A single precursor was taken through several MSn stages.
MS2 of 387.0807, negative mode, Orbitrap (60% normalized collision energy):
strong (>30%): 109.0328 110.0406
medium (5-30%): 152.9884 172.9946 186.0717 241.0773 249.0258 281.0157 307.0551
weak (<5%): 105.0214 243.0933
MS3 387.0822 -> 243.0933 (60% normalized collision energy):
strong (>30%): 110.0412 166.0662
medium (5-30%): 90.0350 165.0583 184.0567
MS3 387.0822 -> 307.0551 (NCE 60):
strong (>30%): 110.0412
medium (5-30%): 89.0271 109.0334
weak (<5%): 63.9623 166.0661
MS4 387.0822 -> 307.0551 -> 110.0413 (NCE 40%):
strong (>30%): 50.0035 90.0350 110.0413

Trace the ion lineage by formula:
C19H16FN2O4S- -(C2H5FO2)-> C17H11N2O2S-
{"adduct": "[M-H]-", "formula": "C19H17FN2O4S", "smiles": "CN(Cc1ccco1)C(=O)c1cccc(S(=O)(=O)Nc2ccccc2F)c1"}
